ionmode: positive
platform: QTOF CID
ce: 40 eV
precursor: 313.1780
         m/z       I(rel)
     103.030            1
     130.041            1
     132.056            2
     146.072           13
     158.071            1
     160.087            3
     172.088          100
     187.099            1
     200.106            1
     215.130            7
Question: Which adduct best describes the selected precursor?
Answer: [M+H]+
Question: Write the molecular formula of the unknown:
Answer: C16H20N6O
Question: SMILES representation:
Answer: CCc1nnc(CN2CCCN(c3ncccc3C#N)CC2)o1
